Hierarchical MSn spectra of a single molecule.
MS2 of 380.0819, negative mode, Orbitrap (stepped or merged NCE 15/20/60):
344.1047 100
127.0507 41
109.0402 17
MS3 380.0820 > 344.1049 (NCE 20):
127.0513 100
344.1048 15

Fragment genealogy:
C17H16ClFN3O4- -(ClH)-> C17H15FN3O4-
adduct: [M+Cl]-
formula: C17H16FN3O4
smiles: O=C1CCC(NC(=O)CCc2ncc(-c3ccc(F)cc3)o2)C(=O)N1
